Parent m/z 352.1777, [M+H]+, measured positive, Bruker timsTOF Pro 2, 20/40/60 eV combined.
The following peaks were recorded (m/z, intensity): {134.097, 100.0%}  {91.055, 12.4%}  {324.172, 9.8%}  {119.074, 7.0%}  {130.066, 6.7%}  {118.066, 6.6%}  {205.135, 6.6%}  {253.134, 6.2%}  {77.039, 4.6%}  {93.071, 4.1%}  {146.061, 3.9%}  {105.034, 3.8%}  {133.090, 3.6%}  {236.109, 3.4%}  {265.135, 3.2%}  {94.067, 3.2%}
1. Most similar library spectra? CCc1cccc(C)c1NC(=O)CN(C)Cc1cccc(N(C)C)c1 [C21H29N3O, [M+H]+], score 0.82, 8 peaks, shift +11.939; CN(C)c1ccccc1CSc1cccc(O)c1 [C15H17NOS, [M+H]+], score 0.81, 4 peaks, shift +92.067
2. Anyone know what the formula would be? C19H21N5O2
3. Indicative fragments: 91.055 = benzyl/tropylium; 77.039 = phenyl
4. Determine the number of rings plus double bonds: 12
5. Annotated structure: CN(C)c1cccc(CNC(=O)CCn2nnc3ccccc3c2=O)c1
